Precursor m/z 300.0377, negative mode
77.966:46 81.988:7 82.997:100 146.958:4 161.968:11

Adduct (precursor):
[M-H]-
Candidate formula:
C12H15NO4S2
Assign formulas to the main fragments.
161.968 C4H4NO2S2-; 146.958 C4H3O2S2-; 82.997 C4H3S-; 81.988 C4H2S-; 77.966 NO2S-
Name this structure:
6-(thiophene-2-sulfonyl)-6-azaspiro[2.5]octane-1-carboxylic acid
Structure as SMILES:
O=C(O)C1CC12CCN(S(=O)(=O)c1cccs1)CC2
MS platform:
Bruker timsTOF Pro 2
Energy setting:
60 eV
Collision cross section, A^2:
166.1
